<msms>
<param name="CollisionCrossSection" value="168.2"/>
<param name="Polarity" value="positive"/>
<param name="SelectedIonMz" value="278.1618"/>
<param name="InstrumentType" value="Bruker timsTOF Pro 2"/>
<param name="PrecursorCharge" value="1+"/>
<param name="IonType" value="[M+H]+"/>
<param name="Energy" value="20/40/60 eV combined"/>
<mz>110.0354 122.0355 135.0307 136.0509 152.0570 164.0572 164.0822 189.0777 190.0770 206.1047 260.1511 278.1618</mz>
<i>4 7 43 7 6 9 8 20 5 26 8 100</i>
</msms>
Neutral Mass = 277.1539
Formula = C13H19N5O2
Groups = aniline nitrogen, morpholine, pyrazole, pyrimidine
Smiles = CCC1CN(c2nc(=O)c3cn[nH]c3[nH]2)CC(CC)O1
